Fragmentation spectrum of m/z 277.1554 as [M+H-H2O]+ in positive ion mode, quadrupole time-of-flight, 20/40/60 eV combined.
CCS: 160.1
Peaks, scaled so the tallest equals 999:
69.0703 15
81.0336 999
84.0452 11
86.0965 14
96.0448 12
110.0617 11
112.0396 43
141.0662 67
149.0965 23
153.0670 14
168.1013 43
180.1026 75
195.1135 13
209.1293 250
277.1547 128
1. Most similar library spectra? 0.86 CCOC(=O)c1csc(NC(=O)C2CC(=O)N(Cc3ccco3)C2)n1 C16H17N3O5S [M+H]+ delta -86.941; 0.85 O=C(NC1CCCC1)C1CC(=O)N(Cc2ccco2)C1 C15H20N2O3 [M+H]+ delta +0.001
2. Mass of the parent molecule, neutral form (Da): 294.1580
3. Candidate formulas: C15H22N2O4 (+2.5 ppm), C13H27FN2S2 (-4.4 ppm), C15H22F4O (-6.8 ppm), C15H25ClF2O (+8.5 ppm); 22 CHNOPSFCl formulas within 10 ppm
4. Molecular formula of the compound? C15H22N2O4
5. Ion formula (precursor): C15H21N2O3+
6. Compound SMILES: c1coc(CN2CC(C(=O)NCC(C)(O)CC)CC2=O)c1
